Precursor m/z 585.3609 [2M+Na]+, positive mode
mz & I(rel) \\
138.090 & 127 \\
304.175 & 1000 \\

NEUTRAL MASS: 281.1852
FORMULA: C13H23N5O2
PRECURSOR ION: C26H46N10NaO4+
FRAGMENTS: 304.175 C13H23N5NaO2+; 138.090 C6H13NNaO+
SMILES: CCn1nc(C)c(CNC(=O)N(CCO)C2CCC2)n1
INSTRUMENT: Bruker timsTOF Pro 2
COLLISION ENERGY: 20/40/60 eV combined
CCS: 236.7
